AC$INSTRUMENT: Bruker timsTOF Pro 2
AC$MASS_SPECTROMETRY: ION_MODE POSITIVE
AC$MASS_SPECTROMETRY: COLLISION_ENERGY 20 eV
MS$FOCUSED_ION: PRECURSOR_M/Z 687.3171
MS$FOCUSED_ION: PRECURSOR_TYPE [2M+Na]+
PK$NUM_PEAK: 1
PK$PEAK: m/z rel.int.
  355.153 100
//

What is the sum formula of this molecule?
C20H20N4O
Identify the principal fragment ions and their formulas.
355.153 C20H20N4NaO+
Note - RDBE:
13
